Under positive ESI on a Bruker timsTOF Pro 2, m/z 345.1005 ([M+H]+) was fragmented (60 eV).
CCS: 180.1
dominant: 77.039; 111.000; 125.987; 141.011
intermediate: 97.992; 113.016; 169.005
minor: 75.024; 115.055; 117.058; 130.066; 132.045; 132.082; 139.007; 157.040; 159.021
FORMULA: C18H17ClN2O3
SMILES: COc1cc(Cl)cc(C(=O)N2CCCc3c(C(N)=O)cccc32)c1
